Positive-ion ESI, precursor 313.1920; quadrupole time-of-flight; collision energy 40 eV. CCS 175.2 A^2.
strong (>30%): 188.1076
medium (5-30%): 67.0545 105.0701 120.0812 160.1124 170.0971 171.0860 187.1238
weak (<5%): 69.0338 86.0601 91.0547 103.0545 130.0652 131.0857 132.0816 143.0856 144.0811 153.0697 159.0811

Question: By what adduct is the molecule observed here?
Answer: [M+H]+
Question: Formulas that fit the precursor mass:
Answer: C17H29O3P (-2.3 ppm), C19H24N2O2 (+3.0 ppm), C14H30FO4P (-5.9 ppm); 26 CHNOPSFCl formulas within 10 ppm
Question: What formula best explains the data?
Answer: C19H24N2O2
Question: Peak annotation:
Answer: 188.1076 C12H14NO+; 170.0971 C12H12N+; 120.0812 C8H10N+
Question: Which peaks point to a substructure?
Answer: 91.0547 = benzyl/tropylium
Question: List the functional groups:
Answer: amide, lactam, benzene ring
Question: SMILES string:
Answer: O=C(CC1C=CCC1)NC(CN1CCCC1=O)c1ccccc1
Question: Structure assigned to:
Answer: 2-(cyclopent-2-en-1-yl)-N-[2-(2-oxopyrrolidin-1-yl)-1-phenylethyl]acetamide
